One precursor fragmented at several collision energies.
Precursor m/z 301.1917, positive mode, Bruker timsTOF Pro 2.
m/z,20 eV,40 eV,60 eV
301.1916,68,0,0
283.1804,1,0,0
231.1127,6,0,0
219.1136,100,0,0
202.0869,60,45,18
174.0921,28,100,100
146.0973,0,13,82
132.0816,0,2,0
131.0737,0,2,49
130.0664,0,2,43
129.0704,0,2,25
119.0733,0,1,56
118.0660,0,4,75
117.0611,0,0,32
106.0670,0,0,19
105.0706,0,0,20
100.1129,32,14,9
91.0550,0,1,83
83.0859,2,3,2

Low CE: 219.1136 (C12H15N2O2+) most intense. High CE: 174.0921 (C11H12NO+) most intense.
adduct	[M+H-CH3OH]+
fragments	219.1136 C12H15N2O2+; 202.0869 C12H12NO2+; 174.0921 C11H12NO+; 146.0973 C10H12N+; 131.0737 C9H9N+; 130.0664 C9H8N+; 129.0704 C10H9+; 119.0733 C8H9N+
formula	C19H28N2O3
smiles	CCC(CC)(CNC(=O)Cc1cccc(N2CCCC2=O)c1)OC
